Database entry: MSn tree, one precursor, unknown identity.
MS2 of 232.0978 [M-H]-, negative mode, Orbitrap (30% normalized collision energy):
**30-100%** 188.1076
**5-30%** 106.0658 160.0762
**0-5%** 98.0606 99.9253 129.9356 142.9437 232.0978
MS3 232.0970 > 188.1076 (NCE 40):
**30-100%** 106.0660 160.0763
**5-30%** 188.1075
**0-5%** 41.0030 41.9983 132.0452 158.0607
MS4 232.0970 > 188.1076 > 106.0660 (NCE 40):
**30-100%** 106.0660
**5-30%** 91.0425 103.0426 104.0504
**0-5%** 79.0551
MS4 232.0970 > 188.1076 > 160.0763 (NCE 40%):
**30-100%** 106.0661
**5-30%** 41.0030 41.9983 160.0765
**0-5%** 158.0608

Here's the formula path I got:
C13H14NO3- -(CO2)-> C12H14NO- -(C5H6O)-> C7H8N-
C13H14NO3- -(CO2)-> C12H14NO- -(C2H4)-> C10H10NO-
Empirical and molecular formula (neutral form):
C13H15NO3
Annotated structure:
Cc1ccc(NC(=O)C2CCC2)cc1C(=O)O
